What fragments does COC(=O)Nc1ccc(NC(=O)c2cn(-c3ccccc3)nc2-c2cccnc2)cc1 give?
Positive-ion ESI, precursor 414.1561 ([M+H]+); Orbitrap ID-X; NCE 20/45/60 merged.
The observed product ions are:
192.081 30
220.087 141 C14H10N3+
222.103 51 C14H12N3+
248.082 999 C15H10N3O+
370.166 60 C22H20N5O+
382.130 407 C22H16N5O2+
414.156 602 C23H20N5O3+
